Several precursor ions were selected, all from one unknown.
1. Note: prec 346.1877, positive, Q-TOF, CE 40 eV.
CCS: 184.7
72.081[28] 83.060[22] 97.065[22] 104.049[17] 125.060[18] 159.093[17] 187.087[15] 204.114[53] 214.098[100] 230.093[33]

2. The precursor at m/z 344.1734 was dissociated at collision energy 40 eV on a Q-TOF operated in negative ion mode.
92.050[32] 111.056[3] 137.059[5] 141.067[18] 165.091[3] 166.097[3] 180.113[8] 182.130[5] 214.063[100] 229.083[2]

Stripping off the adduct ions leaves 345.1804 from 346.1877 as [M+H]+; 345.1807 from 344.1734 as [M-H]-.
formula	C17H23N5O3
fragments	from the [M-H]- precursor, 214.063 C11H8N3O2-; 182.130 C9H16N3O-; 180.113 C9H14N3O-; 141.067 C6H9N2O2-
smiles	O=C(N)NC(C(=O)Nc1c(C)n(C)n(-c2ccccc2)c1=O)C(C)C
